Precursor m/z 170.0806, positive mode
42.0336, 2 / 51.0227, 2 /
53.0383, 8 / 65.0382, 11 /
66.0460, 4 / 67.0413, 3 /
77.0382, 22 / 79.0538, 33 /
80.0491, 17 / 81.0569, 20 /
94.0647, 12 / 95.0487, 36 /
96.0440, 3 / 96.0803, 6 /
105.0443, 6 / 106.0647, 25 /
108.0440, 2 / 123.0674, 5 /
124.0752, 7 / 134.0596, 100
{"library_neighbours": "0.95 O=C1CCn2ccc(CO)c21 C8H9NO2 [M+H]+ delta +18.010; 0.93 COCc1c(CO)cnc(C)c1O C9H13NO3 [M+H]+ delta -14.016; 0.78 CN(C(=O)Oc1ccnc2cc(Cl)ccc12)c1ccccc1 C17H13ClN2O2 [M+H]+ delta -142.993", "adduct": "[M+H]+", "candidate_formulas": "C6H13F2NS (-2.1 ppm), C8H11NO3 (-3.4 ppm)", "formula": "C8H11NO3", "neutral_losses": "H4O2 (two waters) to 134.0596", "class": "Pyridoxines", "np_class": "Alkaloids > Nicotinic acid alkaloids", "name": "pyridoxine", "smiles": "Cc1ncc(CO)c(CO)c1O", "instrument": "Orbitrap ID-X", "collision_energy": "60% (normalized)"}
